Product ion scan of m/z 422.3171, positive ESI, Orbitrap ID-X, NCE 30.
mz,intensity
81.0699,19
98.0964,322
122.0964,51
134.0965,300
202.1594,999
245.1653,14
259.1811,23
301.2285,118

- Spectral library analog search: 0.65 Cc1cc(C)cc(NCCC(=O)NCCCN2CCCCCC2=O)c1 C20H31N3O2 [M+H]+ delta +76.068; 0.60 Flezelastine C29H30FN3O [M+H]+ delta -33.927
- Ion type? [M+H]+
- What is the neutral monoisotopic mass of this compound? 421.3093
- what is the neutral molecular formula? C27H39N3O
- Assign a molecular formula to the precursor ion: C27H40N3O+
- In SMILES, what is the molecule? CC(C)c1cccc(C(C)C)c1NC(=O)NCC1(c2ccc(N(C)C)cc2)CCCC1
- Give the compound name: Nevanimibe
